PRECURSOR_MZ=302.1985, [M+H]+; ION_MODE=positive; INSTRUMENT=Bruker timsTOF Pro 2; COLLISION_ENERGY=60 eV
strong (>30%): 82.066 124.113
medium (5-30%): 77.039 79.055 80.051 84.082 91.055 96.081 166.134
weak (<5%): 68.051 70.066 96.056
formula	C16H23N5O
fragments	124.113 C8H14N+, 96.081 C6H10N+, 82.066 C5H8N+, 79.055 C6H7+, 77.039 C6H5+
diagnostic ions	84.082 = tetrahydropyridinium (piperidine type)
smiles	NC(=O)c1ncn(C2CCCN(CC3CC4C=CC3C4)C2)n1
